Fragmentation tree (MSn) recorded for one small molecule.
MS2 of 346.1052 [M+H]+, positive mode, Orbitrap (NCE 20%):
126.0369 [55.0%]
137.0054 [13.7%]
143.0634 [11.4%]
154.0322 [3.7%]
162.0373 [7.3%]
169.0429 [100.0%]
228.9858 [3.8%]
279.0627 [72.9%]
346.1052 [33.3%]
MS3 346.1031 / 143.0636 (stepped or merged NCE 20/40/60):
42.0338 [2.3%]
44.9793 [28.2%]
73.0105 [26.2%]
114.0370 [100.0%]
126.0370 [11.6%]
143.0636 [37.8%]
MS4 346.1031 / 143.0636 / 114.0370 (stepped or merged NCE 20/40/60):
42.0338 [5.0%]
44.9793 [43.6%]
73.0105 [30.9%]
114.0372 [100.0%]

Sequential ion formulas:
C17H20N3OS2+, minus C11H9NOS gives C6H11N2S+, minus CH3N gives C5H8NS+
- Molecular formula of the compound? C17H19N3OS2
- Proposed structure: Cc1csc(CCNC(=O)CC(c2ccsc2)n2cccc2)n1
- Record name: EiM08-39271
